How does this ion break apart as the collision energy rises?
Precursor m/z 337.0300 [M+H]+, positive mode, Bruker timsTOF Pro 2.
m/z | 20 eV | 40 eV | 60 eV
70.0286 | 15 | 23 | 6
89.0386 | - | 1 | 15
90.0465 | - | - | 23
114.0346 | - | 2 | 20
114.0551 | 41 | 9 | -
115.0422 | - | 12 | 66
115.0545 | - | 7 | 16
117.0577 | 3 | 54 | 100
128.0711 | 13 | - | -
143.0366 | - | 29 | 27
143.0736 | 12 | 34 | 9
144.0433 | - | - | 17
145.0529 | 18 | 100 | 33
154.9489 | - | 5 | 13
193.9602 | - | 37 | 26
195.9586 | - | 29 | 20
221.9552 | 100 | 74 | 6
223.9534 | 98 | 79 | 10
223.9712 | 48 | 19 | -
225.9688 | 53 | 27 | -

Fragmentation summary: 154.9489 C6H4Br+; 145.0529 C7H5N4+; 143.0366 C7H3N4+; 114.0551 C5H8NO2+; 70.0286 C3H4NO+
Neutral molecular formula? C13H13BrN4O2
Top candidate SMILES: O=C(c1cn(-c2ccccc2Br)nn1)N1CCOCC1
